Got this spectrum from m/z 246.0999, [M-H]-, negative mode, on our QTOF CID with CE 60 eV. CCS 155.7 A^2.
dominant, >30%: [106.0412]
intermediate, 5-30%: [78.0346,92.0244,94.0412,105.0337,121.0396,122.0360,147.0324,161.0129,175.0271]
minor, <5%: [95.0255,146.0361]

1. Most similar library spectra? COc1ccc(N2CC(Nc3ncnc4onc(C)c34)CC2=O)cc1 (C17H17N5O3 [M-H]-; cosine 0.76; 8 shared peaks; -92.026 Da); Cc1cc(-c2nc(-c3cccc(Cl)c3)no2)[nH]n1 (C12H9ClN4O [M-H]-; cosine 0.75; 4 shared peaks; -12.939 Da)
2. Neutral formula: C11H13N5O2
3. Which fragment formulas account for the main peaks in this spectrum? 175.0271 C7H3N4O2-, 147.0324 C6H3N4O-, 146.0361 C7H4N3O-, 122.0360 C5H4N3O-, 106.0412 C5H4N3-, 94.0412 C4H4N3-, 92.0244 C4H2N3-, 78.0346 C5H4N-
4. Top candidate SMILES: Cc1noc2ncnc(N(CC(N)=O)C3CC3)c12
